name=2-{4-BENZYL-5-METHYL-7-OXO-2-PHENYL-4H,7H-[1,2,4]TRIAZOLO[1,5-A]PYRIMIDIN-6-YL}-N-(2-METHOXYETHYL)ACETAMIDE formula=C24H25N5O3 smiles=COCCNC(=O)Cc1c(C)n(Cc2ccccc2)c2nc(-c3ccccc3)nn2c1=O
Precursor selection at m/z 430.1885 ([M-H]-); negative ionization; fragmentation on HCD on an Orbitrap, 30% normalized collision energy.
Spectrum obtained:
s >30%: 249.1134. m 5-30%: 158.0590 159.0666 339.1325. w <5%: 238.0848 298.1057 329.1398.
